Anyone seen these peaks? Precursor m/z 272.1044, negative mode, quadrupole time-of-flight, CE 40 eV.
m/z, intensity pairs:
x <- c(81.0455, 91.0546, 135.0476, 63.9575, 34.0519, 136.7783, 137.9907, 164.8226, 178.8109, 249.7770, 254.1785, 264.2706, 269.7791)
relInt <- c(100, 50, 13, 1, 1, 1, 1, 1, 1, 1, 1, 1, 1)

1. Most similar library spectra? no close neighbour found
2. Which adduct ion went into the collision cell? [M-H]-
3. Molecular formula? C14H15N3O3
4. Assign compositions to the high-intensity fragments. 91.0546 C7H7-, 81.0455 C4H5N2-
5. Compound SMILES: c1cc(C(=O)NCCc2ccc(C(=O)O)cc2)n(C)n1
6. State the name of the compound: 4-{2-[(1-methyl-1H-pyrazol-5-yl)formamido]ethyl}benzoic acid
